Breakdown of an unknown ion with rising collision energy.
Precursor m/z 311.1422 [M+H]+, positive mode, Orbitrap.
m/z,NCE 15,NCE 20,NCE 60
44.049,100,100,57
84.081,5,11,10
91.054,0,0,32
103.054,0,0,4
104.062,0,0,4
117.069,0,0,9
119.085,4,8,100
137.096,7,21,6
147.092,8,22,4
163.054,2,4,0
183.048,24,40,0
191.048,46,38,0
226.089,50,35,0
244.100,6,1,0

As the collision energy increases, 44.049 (C2H6N+) gives way to 119.085 (C9H11+) as the dominant ion.
Question: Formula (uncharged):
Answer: C15H22N2O3S
Question: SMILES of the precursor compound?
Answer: Cc1cc(C)c(S(=O)(=O)N(C)CC(=O)NC2CC2)c(C)c1
